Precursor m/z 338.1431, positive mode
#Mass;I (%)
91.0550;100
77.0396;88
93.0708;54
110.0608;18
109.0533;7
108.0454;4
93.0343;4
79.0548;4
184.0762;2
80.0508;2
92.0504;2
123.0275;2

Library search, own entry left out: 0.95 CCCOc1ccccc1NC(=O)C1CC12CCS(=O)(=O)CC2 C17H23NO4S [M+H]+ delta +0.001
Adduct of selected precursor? [M+H]+
Formula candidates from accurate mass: C17H23NO4S (+3.1 ppm), C15H25F2NOS2 (+3.7 ppm), C17H24ClN3S (-6.3 ppm), C10H20FN7O3S (+7.7 ppm); 50 CHNOPSFCl formulas within 10 ppm
Predicted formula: C17H23NO4S
Give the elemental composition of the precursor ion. C17H24NO4S+
Top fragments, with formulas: 93.0708 C7H9+, 91.0550 C7H7+, 77.0396 C6H5+
Any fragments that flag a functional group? 77.0396 = phenyl
Deduced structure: CC(C)Oc1ccc(NC(=O)C2CC23CCS(=O)(=O)CC3)cc1
MS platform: Bruker timsTOF Pro 2
Collision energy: 60 eV
Collision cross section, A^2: 186.4
